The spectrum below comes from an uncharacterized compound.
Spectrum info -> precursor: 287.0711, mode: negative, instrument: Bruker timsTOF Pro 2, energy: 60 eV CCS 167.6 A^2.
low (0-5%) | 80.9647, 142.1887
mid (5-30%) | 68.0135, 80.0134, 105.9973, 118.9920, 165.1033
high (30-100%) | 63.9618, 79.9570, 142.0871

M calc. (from [M-H]-): 287.0711 + 1.0073 = 288.0784 Da
With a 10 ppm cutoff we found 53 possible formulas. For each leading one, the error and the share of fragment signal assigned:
C11H16N2O5S +1.3 ppm, 99%
C8H17FN2O6S -2.6 ppm, 97%
C9H13FN6O2S -7.3 ppm, 80%
C11H16N2O5S explains the most fragment signal, so it is taken as the formula (+1.3 ppm, 5 rings plus double bonds).
Interpretation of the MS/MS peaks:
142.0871 C7H12NO2-, loss of C4H3NO3S
105.9973 C2H4NO2S-, loss of C9H11NO3
80.0134 C4H2NO-, loss of C7H13NO4S
79.9570 O3S-, loss of C11H15N2O2
68.0135 C3H2NO-, loss of C8H13NO4S
63.9618 O2S-, loss of C11H15N2O3
Rough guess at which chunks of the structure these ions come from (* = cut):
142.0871 *N1CC(C(=O)O)CCC1C
80.0134 *Cc1ccon1
68.0135 *c1ccon1
Spectrum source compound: O=S(=O)(Cc1ccon1)N1CC(C(=O)O)CCC1C, C11H16N2O5S.
